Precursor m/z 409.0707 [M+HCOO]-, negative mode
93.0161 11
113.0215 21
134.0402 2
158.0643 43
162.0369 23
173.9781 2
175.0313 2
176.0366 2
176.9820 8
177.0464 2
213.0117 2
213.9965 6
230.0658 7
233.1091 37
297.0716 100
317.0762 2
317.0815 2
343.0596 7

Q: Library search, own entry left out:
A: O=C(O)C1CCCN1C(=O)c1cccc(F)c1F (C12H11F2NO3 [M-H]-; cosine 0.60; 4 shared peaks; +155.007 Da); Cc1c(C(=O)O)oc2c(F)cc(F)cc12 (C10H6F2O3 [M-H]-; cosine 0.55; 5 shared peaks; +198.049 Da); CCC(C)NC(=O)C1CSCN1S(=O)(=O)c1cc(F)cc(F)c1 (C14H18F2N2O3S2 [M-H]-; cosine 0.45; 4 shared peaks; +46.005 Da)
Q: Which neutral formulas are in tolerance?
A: C14H18F2N2O3S2 (-0.5 ppm), C13H13F4N4O2P (+3.5 ppm), C12H18ClN4O5P (+5.9 ppm); 148 CHNOPSFCl formulas within 10 ppm
Q: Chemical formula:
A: C14H18F2N2O3S2
Q: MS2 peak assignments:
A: 343.0596 C14H16FN2O3S2-; 297.0716 C13H14FN2O3S-; 158.0643 C7H12NOS-
Q: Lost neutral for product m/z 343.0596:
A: CH3FO2
Q: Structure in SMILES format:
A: CCC(C)NC(=O)C1CSCN1S(=O)(=O)c1ccc(F)cc1F
Q: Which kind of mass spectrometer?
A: Bruker timsTOF Pro 2
Q: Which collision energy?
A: stepped 20/40/60 eV
Q: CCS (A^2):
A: 181.3
